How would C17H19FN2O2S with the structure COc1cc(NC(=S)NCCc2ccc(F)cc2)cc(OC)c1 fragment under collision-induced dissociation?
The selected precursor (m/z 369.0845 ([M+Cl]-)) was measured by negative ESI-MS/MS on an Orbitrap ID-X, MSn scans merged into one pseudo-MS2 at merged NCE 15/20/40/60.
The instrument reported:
# m/z	rel_int [%]
333.107	100
137.048	53
152.071	45
94.030	8
369.084	6
122.025	5
57.975	5
145.041	5
177.067	4
41.998	3
211.054	3
162.043	2
